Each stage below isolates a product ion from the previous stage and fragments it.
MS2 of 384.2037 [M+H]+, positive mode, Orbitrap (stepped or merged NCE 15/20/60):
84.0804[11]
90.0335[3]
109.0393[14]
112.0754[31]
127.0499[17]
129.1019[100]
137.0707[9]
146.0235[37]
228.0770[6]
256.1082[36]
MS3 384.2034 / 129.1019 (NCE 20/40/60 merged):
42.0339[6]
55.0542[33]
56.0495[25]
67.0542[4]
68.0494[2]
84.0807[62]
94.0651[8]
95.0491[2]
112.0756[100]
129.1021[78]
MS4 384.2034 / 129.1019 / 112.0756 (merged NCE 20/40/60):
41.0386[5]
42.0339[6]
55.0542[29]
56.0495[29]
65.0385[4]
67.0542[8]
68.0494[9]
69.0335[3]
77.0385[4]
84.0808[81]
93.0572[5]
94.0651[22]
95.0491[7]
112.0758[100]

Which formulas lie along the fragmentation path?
C20H26N5O3+, minus C14H13N3O2 gives C6H13N2O+, minus H3N gives C6H10NO+
1. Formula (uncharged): C20H25N5O3
2. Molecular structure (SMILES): CCn1nc(C)cc1C(=O)Nc1ccccc1C(=O)N1CCC(C(N)=O)CC1
